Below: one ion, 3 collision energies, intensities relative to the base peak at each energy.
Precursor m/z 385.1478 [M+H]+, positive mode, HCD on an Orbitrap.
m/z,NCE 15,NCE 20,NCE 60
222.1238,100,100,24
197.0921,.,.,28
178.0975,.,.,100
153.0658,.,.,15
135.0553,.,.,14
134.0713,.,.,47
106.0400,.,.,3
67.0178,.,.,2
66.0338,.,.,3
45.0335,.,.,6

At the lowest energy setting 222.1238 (C11H16N3O2+) is the base peak; at the highest, 178.0975 (C9H12N3O+) is.
Major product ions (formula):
222.1238 C11H16N3O2+, 178.0975 C9H12N3O+, 153.0658 C7H9N2O2+, 135.0553 C7H7N2O+, 134.0713 C7H8N3+
State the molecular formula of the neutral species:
C17H19F3N4O3
Translate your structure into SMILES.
[nH]1nc(C(=O)NCCOc2ncccc2C(F)(F)F)c2c1C(C)OC(C)C2
